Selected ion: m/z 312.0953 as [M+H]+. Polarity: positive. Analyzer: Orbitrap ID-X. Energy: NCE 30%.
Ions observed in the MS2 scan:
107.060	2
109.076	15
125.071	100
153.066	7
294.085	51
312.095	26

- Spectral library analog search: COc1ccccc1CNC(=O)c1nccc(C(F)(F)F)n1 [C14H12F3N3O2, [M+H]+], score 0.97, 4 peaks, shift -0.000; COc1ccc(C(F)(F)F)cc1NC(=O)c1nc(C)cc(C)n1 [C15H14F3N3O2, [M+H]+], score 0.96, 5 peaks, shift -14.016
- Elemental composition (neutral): C14H12F3N3O2
- What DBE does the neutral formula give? 9
- Translate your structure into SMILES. Cc1cc(C)nc(C(=O)Nc2ccc(OC(F)(F)F)cc2)n1
